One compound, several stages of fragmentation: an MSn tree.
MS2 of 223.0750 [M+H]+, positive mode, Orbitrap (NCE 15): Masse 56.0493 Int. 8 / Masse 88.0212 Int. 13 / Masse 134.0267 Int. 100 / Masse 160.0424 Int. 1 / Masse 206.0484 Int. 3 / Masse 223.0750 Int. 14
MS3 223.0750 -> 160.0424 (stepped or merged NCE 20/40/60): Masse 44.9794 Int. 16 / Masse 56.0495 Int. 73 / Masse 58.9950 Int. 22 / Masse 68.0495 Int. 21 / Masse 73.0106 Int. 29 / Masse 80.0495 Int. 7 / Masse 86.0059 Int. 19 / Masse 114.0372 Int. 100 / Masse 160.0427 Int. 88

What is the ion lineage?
C7H15N2O4S+ -(CH5NO2)-> C6H10NO2S+
Formula	C7H14N2O4S
Class	Carboxylic acids and derivatives / Amino acids, peptides, and analogues
Smiles	NC(CCSCC(N)C(=O)O)C(=O)O
Name	L-cystathionine
